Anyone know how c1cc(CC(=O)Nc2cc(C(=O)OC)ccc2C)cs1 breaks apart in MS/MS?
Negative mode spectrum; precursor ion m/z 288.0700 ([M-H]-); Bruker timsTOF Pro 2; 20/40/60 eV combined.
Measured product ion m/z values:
94.995 3 C5H3S-
97.011 8 C5H5S-
105.059 44 C7H7N-
122.991 59 C6H3OS-
131.037 10 C8H5NO-
149.048 27 C8H7NO2-
164.072 76 C9H10NO2-
190.051 20 C10H8NO3-
256.043 10 C14H10NO2S-
288.071 100 C15H14NO3S-
